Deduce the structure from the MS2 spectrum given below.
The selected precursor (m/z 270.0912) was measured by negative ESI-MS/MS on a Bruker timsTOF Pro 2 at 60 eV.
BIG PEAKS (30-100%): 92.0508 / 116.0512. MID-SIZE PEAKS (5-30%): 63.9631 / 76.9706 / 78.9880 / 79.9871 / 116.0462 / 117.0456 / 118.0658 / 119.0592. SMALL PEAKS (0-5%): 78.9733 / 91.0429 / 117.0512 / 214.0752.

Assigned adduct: [M-H]-. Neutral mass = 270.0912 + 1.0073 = 271.0985 Da.
A 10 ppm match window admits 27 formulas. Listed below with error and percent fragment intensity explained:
C11H17N3O3S -2.2 ppm, 94%
C12H18NO4P +4.2 ppm, 75%
C11H14FN3O4 +6.1 ppm, 73%
C6H12F3N7O2 -7.3 ppm, 73%
Fragment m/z 63.9631 (O2S-) is derivable from C11H17N3O3S only; C12H18NO4P lacks the atoms for it.
Formula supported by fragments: C11H17N3O3S, -2.2 ppm, RDBE 5.
Main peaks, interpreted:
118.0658 C8H8N-, loss of C3H8N2O3S
116.0512 C8H6N-, loss of C3H10N2O3S
92.0508 C6H6N-, loss of C5H10N2O3S
78.9733 HNO2S-, loss of C11H15N2O
76.9706 CHO2S-, loss of C10H15N3O
63.9631 O2S-, loss of C11H16N3O
Record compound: 1-[1-(2-methanesulfonamidophenyl)ethyl]-3-methylurea [C11H17N3O3S] CNC(=O)NC(C)c1ccccc1NS(C)(=O)=O
